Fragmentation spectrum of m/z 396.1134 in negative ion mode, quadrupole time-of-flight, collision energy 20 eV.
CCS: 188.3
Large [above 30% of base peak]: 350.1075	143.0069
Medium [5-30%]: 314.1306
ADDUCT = [M+HCOO]-
FORMULA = C17H19ClFN3O2
NEUTRAL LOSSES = CH2O2 (formic acid from the adduct) to 350.1075
GROUPS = amide; benzene ring; pyrazole; aryl fluoride; aryl chloride
SMILES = Cc1nn(C)cc1C1OCCC1NC(=O)Cc1ccc(F)cc1Cl
